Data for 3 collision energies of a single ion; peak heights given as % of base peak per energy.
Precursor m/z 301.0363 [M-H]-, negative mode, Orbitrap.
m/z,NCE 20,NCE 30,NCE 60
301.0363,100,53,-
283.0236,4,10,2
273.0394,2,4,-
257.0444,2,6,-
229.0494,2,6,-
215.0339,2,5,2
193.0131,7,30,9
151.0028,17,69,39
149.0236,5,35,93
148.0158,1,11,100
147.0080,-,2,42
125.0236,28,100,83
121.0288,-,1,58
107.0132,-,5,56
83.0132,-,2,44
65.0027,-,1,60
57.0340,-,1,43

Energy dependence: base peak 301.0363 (C15H9O7-) at low CE -> 148.0158 (C8H4O3-) at high CE.
What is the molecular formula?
C15H10O7
Which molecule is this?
Viscidulin I
SMILES:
O=c1c(O)c(-c2c(O)cccc2O)oc2cc(O)cc(O)c12
